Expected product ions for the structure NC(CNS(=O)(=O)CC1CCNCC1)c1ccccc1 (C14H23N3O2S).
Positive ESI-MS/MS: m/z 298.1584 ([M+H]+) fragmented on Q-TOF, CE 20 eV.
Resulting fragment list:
{"peakList": [[98.0970, 18, "C6H12N+"], [119.0736, 5, "C8H9N+"], [120.0814, 95, "C8H10N+"], [137.1081, 20, "C8H13N2+"], [162.0591, 100, "C6H12NO2S+"], [281.1320, 21, "C14H21N2O2S+"], [298.1587, 13, "C14H24N3O2S+"]]}
